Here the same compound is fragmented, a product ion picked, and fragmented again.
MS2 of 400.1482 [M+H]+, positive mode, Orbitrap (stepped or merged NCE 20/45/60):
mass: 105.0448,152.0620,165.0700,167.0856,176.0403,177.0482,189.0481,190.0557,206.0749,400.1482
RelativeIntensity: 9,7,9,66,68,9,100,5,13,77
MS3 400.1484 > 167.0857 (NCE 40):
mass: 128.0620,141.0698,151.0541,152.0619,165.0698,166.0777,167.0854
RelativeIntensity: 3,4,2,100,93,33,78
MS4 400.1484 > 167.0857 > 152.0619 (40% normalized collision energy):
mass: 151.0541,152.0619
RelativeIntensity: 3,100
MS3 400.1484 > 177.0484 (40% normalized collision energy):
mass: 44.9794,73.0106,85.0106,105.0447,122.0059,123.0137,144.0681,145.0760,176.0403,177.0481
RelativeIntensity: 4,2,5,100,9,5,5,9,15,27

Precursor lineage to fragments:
C24H22N3OS+ -(C11H11N3OS)-> C13H11+ -(CH3)-> C12H8+
C24H22N3OS+ -(C15H13NO)-> C9H9N2S+
Which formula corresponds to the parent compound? C24H21N3OS
Chemical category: Benzene and substituted derivatives / Diphenylmethanes
SMILES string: O=C(NCCc1csc(-c2ccncc2)n1)C(c1ccccc1)c1ccccc1
